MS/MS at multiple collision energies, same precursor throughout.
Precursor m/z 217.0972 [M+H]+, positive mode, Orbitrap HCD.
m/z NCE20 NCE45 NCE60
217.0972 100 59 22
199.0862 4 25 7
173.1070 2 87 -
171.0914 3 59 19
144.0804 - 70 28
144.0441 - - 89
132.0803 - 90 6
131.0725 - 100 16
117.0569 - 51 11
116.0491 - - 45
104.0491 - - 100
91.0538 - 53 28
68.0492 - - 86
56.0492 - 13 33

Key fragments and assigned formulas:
199.0862 C12H11N2O+; 173.1070 C11H13N2+; 171.0914 C11H11N2+
Which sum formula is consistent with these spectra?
C12H12N2O2
Candidate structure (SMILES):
CCc1[nH]c(-c2ccccc2)nc1C(=O)O
